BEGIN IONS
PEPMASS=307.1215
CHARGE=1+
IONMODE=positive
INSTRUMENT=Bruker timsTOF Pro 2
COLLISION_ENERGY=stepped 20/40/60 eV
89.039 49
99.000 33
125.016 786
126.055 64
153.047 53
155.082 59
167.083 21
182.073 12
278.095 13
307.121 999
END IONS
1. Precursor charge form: [M+H]+
2. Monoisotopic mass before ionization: 306.1135
3. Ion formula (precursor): C16H20ClN2O2+
4. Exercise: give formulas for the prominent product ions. 155.082 C7H11N2O2+; 126.055 C6H8NO2+; 125.016 C7H6Cl+
5. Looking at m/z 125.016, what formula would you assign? C7H6Cl+
6. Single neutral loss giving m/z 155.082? C9H9Cl
7. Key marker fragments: 125.016 = chlorobenzyl
8. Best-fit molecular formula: C16H19ClN2O2
9. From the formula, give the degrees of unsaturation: 8
10. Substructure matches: alcohol, tertiary amine, benzene ring, aryl chloride
11. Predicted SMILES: Clc1cccc(C(C)CN2CC(c3cc(CO)on3)C2)c1
